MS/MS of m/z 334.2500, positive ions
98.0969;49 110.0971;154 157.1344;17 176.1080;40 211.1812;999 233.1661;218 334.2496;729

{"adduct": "[M+H]+", "neutral_mass": "333.2416", "formula": "C19H31N3O2", "fragments": "233.1661 C14H21N2O+, 211.1812 C12H23N2O+, 176.1080 C11H14NO+, 110.0971 C7H12N+, 98.0969 C6H12N+", "smiles": "CC(C)CNC(=O)C(C)N1CCC(Nc2cccc(OC)c2)CC1", "instrument": "Bruker timsTOF Pro 2", "collision_energy": "20 eV", "ccs": "190.5"}
